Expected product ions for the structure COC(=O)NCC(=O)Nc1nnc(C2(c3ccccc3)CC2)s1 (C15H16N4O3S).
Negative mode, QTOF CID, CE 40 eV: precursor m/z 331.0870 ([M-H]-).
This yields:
81.993	3
124.016	100
216.060	21
299.061	13
CCS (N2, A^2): 186.6
